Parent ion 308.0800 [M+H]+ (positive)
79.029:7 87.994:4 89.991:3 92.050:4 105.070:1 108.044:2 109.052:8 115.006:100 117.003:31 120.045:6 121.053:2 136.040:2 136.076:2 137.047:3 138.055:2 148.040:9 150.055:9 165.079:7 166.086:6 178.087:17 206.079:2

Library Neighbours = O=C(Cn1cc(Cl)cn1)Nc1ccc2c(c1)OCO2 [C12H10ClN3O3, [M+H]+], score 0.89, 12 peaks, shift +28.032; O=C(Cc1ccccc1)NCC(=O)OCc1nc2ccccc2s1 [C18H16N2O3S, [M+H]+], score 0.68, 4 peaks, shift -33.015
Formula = C14H14ClN3O3
Rdbe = 9
Groups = amide, benzene ring, pyrazole, aryl chloride
Smiles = c1c(NC(=O)Cn2cc(Cl)cn2)ccc2c1OCCCO2
Instrument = Bruker timsTOF Pro 2
Collision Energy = 40 eV
Ccs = 172.7
